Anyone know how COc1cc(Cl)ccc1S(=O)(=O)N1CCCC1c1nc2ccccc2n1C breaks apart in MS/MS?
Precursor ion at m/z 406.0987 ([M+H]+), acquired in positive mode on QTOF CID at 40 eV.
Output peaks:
77.0397  30 C6H5+, 111.0004  54, 113.0164  46, 133.0771  328, 146.0853  53, 157.0058  150, 157.0771  80, 159.0930  61, 170.0847  34, 171.0926  47, 172.1000  198 C11H12N2+, 173.1071  152 C11H13N2+, 183.0924  36 C12H11N2+, 185.1086  377, 200.1192  54, 204.9728  999 C7H6ClO3S+, 274.0309  244 C11H13ClNO3S+, 406.1005  278 C19H21ClN3O3S+
